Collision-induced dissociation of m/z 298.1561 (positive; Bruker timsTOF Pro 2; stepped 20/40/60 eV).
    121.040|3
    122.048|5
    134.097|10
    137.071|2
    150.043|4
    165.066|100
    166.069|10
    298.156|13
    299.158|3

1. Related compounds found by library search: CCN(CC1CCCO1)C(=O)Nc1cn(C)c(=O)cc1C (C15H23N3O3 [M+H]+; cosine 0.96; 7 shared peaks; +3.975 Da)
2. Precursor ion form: [M+H]+
3. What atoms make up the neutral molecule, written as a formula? C17H19N3O2
4. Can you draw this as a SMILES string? Cc1cc(=O)n(C)cc1NC(=O)N1CCc2ccccc2C1
